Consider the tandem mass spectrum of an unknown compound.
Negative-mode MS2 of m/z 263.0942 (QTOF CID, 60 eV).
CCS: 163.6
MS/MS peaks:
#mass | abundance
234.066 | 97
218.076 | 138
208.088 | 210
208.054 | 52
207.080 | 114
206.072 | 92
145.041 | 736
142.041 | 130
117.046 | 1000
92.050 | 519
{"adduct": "[M-H]-", "formula": "C15H12N4O", "smiles": "c1ccc2nc(NC(=O)c3cncc(C)c3)cnc2c1"}
